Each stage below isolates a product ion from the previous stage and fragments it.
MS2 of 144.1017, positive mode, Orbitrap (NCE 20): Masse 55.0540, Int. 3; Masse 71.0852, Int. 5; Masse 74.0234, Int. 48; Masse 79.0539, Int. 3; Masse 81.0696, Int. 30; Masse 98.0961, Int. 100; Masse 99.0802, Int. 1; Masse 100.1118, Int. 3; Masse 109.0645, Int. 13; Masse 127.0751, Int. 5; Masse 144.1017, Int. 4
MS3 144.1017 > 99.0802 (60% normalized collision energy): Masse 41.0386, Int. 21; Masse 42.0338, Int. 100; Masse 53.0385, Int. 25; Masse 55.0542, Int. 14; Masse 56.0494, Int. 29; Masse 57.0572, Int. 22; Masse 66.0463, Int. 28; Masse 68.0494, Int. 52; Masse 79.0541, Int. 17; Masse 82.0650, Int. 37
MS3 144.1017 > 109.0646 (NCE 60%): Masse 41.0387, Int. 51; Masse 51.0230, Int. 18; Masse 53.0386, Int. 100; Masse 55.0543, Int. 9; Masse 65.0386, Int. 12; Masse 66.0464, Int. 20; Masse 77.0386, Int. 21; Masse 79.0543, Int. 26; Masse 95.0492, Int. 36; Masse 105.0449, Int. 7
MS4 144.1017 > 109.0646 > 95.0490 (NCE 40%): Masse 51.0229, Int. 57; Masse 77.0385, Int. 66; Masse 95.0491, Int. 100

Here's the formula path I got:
C7H14NO2+ -(CH3NO)-> C6H11O+
C7H14NO2+ -(H5NO)-> C7H9O+ -(CH2)-> C6H7O+
- Precursor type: [M+H]+
- What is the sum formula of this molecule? C7H13NO2
- Molecule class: Organic acids and derivatives > Carboxylic acids and derivatives
- Annotated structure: CC(C1CC1)C(N)C(=O)O
- Known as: C7H13NO2
- Which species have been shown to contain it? Amanita castanopsidis
